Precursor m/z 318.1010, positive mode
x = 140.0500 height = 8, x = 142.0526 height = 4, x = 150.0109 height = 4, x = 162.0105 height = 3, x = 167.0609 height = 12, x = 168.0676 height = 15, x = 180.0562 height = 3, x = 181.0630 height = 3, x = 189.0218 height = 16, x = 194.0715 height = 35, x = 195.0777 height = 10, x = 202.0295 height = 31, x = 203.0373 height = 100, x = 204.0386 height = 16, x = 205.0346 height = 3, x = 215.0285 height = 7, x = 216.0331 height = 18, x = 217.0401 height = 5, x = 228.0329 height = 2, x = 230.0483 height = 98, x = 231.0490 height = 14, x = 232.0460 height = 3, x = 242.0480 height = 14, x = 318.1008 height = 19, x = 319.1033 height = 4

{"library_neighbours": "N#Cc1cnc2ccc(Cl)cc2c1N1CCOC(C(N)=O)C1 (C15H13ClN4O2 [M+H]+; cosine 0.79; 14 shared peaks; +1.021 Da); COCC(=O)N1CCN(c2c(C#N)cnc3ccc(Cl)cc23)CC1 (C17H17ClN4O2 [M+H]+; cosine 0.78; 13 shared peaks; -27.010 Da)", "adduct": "[M+H]+", "formula": "C16H16ClN3O2", "groups": "methoxy; nitrile; benzene ring; pyridine; morpholine; aryl chloride", "smiles": "c1nc2c(Cl)cccc2c(N2CCOC(COC)C2)c1C#N", "instrument": "Bruker timsTOF Pro 2", "collision_energy": "40 eV", "ccs": "171.0"}
